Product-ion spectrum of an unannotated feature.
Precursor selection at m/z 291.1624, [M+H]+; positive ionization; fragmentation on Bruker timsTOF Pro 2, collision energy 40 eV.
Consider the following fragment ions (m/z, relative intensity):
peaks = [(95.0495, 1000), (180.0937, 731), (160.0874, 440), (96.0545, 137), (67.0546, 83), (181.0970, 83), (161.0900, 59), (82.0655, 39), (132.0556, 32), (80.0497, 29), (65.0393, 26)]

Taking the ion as [M+H]+, the neutral mass is 291.1624 - 1.0073 = 290.1551 Da.
10 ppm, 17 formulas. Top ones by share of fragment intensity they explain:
C15H19FN4O +2.9 ppm, 95%
C18H18N4 +6.8 ppm, 95%
C8H16F2N10 +8.2 ppm, 96%
Spectrum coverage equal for C15H19FN4O and C8H16F2N10. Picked C15H19FN4O, +2.9 ppm, RDBE 8.
Fragment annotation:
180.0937 C9H11FN3+, loss of C6H9NO
160.0874 C9H10N3+, loss of C6H10FNO
132.0556 C7H6N3+, loss of C8H14FNO
95.0495 C6H7O+, loss of C9H13FN4
82.0655 C5H8N+, loss of C10H12FN3O
67.0546 C5H7+, loss of C10H13FN4O
Q: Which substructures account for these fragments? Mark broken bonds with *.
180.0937 *CC1CC(F)CN1c1cccnn1
160.0874 *CC1CC(*)CN1c1cccnn1
95.0495 *C(=O)C1=CCCC1
67.0546 *C1=CCCC1
Solution: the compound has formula C15H19FN4O and SMILES O=C(NCC1CC(F)CN1c1cccnn1)C1=CCCC1.
